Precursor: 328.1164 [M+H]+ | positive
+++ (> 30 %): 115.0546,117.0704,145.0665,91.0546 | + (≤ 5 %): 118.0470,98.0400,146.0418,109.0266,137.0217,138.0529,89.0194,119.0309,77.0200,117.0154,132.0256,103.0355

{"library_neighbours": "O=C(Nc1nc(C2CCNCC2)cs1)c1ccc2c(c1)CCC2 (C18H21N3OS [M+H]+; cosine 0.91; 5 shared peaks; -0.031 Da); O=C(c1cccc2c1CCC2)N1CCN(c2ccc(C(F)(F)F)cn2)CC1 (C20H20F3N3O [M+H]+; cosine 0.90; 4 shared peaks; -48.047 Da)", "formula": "C16H16F3NO3", "fragments": "118.0470 C5H6F2N+, 117.0704 C9H9+, 115.0546 C9H7+, 109.0266 C4H4F3+, 91.0546 C7H7+", "rdbe": "8", "groups": "carboxylic acid, amide, benzene ring, pyrrolidine, trifluoromethyl", "smiles": "O=C(c1ccc2c(c1)CCC2)N1CCC(C(=O)O)(C(F)(F)F)C1", "instrument": "Bruker timsTOF Pro 2", "collision_energy": "60 eV", "ccs": "171.6"}
